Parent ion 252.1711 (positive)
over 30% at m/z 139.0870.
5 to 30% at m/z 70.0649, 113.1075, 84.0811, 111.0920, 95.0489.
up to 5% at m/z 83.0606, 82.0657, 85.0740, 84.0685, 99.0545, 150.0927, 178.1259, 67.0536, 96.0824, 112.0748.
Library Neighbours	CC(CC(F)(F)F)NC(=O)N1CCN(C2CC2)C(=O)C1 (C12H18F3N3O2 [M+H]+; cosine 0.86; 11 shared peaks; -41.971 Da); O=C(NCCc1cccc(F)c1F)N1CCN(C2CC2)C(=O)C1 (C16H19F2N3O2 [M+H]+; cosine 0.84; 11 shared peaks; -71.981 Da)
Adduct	[M+H]+
Formula	C13H21N3O2
Fragments	139.0870 C7H11N2O+, 113.1075 C6H13N2+, 70.0649 C4H8N+
Groups	amide, lactam, primary amine, piperazine
Smiles	NC1(CC(=O)N2CCN(C3CC3)C(=O)C2)CCC1
Instrument	Bruker timsTOF Pro 2
Collision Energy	40 eV
Ccs	164.6
